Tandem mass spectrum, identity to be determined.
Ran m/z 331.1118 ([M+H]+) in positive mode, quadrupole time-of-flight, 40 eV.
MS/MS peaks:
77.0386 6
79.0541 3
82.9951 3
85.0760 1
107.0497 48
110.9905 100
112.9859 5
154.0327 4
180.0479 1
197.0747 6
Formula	C17H18N2O3S
Smiles	c1sccc1C(=O)N1CCN(C(=O)Cc2ccccc2O)CC1
